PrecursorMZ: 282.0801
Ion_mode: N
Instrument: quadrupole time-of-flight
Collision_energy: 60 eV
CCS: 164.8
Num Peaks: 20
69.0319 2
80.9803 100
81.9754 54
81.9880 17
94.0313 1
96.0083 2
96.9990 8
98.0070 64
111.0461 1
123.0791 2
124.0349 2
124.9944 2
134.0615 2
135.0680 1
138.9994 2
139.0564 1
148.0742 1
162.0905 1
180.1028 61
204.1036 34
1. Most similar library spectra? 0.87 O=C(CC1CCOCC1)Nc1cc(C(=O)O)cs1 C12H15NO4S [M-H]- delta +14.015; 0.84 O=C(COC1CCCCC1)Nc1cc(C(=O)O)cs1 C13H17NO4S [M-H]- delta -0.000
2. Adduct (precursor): [M-H]-
3. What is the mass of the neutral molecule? 283.0878
4. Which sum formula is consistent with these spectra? C13H17NO4S
5. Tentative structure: CC(C)C1CCOC1C(=O)Nc1cc(C(=O)O)cs1
